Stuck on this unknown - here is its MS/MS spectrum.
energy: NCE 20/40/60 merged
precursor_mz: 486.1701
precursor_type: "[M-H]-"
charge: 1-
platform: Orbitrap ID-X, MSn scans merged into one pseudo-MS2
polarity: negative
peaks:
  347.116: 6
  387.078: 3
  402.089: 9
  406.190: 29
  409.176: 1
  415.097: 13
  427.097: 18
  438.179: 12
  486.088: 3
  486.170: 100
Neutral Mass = 487.1790
Precursor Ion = C25H24N7O2S-
Fragments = 427.097 C22H15N6O2S-, 415.097 C21H15N6O2S-, 406.190 C25H22N6-
Formula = C25H25N7O2S
Rdbe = 17
Groups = tertiary amine; aniline nitrogen; sulfonamide; benzene ring; piperazine; imidazole
Name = 4-(5-(4-Methylpiperazin-1-yl)-1H,1'H-[2,5'-bibenzo[d]imidazol]-2'-yl)benzenesulfonamide
Smiles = CN1CCN(c2ccc3nc(-c4ccc5nc(-c6ccc(S(N)(=O)=O)cc6)[nH]c5c4)[nH]c3c2)CC1
